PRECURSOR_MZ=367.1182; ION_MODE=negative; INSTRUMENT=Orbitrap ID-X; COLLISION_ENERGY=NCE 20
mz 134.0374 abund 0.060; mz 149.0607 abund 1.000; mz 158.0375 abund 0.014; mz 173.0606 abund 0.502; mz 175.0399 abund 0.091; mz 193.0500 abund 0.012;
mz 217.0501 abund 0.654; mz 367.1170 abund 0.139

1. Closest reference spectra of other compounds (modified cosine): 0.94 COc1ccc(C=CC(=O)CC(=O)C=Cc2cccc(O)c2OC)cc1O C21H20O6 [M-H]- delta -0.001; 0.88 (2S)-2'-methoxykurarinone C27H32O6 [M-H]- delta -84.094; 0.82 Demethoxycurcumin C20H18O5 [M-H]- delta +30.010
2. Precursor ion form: [M-H]-
3. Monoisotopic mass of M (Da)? 368.1260
4. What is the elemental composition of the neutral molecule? C21H20O6
5. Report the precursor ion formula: C21H19O6-
6. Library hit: curcumin
7. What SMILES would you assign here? COc1cc(C=CC(=O)CC(=O)C=Cc2ccc(O)c(OC)c2)ccc1O
8. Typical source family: Zingiberaceae
